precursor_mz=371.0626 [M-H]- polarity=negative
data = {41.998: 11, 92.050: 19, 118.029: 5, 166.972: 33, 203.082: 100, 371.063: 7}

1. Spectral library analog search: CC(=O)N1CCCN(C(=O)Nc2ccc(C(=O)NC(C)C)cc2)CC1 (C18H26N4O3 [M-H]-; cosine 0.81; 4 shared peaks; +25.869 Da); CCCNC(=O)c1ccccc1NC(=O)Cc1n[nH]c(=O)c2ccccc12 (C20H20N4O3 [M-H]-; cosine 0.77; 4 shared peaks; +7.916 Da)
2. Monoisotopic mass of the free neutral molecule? 372.0699
3. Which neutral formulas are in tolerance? C10H13FN10OS2 (-0.1 ppm), C19H17ClN2O2S (-0.1 ppm), C10H19ClFN6O2PS (-0.4 ppm), C23H14FO2P (-4.5 ppm), C24H14ClFO (-5.0 ppm); 84 CHNOPSFCl formulas within 5 ppm
4. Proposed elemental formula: C19H17ClN2O2S
5. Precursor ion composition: C19H16ClN2O2S-
6. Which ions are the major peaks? 203.082 C11H11N2O2-, 166.972 C8H4ClS-, 118.029 C7H4NO-, 92.050 C6H6N-, 41.998 CNO-
7. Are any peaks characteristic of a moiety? 41.998 = cyanate
8. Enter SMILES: CC(C)NC(=O)c1cccc(NC(=O)c2sc3ccccc3c2Cl)c1
9. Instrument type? Orbitrap ID-X
10. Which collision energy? NCE 15/20/60 merged
